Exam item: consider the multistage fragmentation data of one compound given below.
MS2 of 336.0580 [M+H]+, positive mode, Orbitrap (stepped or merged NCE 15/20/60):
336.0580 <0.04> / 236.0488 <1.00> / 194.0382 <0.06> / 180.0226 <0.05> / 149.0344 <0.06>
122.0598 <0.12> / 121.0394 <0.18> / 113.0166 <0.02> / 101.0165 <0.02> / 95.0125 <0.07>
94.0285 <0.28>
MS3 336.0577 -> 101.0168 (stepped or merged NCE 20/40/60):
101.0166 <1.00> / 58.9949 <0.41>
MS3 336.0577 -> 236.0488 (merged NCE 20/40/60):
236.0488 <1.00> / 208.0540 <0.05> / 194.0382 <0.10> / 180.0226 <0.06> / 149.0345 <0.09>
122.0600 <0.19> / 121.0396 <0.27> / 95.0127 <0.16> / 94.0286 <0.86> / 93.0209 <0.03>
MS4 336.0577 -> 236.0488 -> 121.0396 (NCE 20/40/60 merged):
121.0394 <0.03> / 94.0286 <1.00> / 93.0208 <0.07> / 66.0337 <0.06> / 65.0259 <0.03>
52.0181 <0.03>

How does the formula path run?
C13H14N5O2S2+ -(C10H9N3O2S)-> C3H5N2S+
C13H14N5O2S2+ -(C3H4N2S)-> C10H10N3O2S+
Formula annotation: C13H13N5O2S2. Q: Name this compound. 2-{[4-ethyl-5-(furan-2-yl)-4H-1,2,4-triazol-3-yl]sulfanyl}-N-(1,3-thiazol-2-yl)acetamide. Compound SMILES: CCn1c(SCC(=O)Nc2nccs2)nnc1-c1ccco1.
